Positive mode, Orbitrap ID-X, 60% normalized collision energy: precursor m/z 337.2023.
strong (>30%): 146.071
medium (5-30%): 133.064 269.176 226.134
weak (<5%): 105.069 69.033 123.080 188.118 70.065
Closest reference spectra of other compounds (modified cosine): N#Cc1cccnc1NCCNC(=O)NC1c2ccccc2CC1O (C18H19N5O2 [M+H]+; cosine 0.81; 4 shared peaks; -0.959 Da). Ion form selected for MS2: [M+H]+. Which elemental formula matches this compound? C20H24N4O. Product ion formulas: 146.071 C8H8N3+, 133.064 C9H9O+, 105.069 C8H9+. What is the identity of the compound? 3,5-DIMETHYL-N-{2-[3-(PROPAN-2-YL)-3H-IMIDAZO[4,5-B]PYRIDIN-2-YL]ETHYL}BENZAMIDE. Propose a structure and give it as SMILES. Cc1cc(C)cc(C(=O)NCCc2nc3cccnc3n2C(C)C)c1.
